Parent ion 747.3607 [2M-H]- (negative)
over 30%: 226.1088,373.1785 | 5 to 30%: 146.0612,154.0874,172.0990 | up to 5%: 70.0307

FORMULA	C20H26N2O5
FRAGMENTS	373.1785 C20H25N2O5-; 226.1088 C11H16NO4-; 172.0990 C8H14NO3-; 154.0874 C8H12NO2-; 146.0612 C9H8NO-
NAME	3-[3-(2-oxo-1,2,3,4-tetrahydroquinolin-1-yl)-N-[(oxolan-2-yl)methyl]propanamido]propanoic acid
SMILES	O=C(O)CCN(CC1CCCO1)C(=O)CCN1C(=O)CCc2ccccc21
INSTRUMENT	Bruker timsTOF Pro 2
COLLISION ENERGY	20/40/60 eV combined
CCS	265.6
